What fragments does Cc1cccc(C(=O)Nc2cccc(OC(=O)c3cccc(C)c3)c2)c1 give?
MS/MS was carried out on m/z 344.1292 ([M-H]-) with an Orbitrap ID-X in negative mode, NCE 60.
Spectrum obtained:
41.9983; 237 | 91.0553; 347 | 134.0248; 833 | 135.0452; 1000 | 158.0613; 695 | 183.0817; 799 | 224.0717; 282 | 252.0662; 115
